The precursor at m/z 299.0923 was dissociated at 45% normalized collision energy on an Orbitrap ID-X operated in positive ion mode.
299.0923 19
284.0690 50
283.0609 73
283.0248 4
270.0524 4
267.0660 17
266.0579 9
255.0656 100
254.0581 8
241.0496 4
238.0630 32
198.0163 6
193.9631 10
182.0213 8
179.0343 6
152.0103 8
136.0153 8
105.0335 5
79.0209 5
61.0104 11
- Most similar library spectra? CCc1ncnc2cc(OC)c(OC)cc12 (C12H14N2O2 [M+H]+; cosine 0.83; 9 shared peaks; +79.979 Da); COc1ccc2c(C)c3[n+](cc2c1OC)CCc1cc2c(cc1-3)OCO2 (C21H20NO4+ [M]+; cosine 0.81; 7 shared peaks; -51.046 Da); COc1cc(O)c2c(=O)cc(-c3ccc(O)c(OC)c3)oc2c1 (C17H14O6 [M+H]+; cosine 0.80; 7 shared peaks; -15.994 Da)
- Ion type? [M+H]+
- Give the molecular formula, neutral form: C17H14O5
- how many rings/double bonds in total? 11
- NP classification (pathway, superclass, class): Shikimates and Phenylpropanoids / Flavonoids
- Assigned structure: COc1cc(O)c2c(=O)cc(-c3ccccc3)oc2c1OC
- Exam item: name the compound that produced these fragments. Moslosooflavone
